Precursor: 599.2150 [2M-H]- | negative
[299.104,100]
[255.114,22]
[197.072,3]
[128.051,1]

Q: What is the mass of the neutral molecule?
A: 300.1110
Q: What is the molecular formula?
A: C16H16N2O4
Q: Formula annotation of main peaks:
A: 299.104 C16H15N2O4-; 255.114 C15H15N2O2-
Q: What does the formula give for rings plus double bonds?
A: 10
Q: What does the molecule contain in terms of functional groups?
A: carboxylic acid; amide; benzene ring; pyridine; morpholine
Q: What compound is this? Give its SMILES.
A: O=C(O)CC1COCCN1C(=O)c1ccc2ncccc2c1
Q: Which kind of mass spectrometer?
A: Bruker timsTOF Pro 2
Q: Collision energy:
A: stepped 20/40/60 eV
Q: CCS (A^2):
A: 230.6
